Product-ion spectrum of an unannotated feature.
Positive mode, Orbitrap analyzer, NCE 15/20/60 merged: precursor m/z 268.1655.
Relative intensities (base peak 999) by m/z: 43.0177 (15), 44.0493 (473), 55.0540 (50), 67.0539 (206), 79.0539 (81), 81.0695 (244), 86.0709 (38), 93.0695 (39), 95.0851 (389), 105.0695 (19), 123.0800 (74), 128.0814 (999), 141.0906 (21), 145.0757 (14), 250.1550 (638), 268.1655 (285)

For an [M+H]+ ion, the uncharged species has mass 268.1655 - 1.0073 = 267.1582 Da.
5 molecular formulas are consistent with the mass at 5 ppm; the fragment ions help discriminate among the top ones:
C13H21N3O3 -0.3 ppm, 100%
C11H23F2N3S +0.6 ppm, 42%
C8H22ClN7O +2.9 ppm, 37%
C7H22N7O2P +3.6 ppm, 96%
C10H22FN3O4 -4.5 ppm, 37%
C13H21N3O3 was retained as the molecular formula: -0.3 ppm, RDBE 5, best fragment agreement.
Fragments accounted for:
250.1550 C13H20N3O2+, loss of water (H2O)
128.0814 C5H10N3O+, loss of C8H12O2
123.0800 C8H11O+, loss of C5H11N3O2
95.0851 C7H11+, loss of C6H11N3O3
81.0695 C6H9+, loss of C7H13N3O3
79.0539 C6H7+, loss of C7H15N3O3
67.0539 C5H7+, loss of C8H15N3O3
55.0540 C4H7+, loss of C9H15N3O3
44.0493 C2H6N+, loss of C11H16N2O3
So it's Cc1nc(CN(C)C(=O)CC2CCCCC2O)no1, which fits C13H21N3O3.
